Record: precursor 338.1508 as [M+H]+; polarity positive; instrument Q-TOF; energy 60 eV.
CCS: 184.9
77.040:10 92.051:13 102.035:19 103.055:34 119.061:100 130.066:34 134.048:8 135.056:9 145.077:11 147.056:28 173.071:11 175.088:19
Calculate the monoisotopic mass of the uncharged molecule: 337.1426
Formula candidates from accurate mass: C12H19N9OS (+0.6 ppm), C19H19N3O3 (+2.6 ppm), C9H17F6N7 (-4.3 ppm), C12H24FN5OS2 (+8.6 ppm), C17H18F3N3O (+9.9 ppm); 49 CHNOPSFCl formulas within 10 ppm
Determine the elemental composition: C19H19N3O3
Looking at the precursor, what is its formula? C19H20N3O3+
Interpreted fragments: 175.088 C10H11N2O+, 173.071 C10H9N2O+, 147.056 C8H7N2O+, 130.066 C9H8N+, 119.061 C7H7N2+, 103.055 C8H7+, 102.035 C7H4N+, 92.051 C6H6N+
Deduced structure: c1(C#N)ccc(OCC(O)Cn2c(=O)n(CC)c3ccccc32)cc1
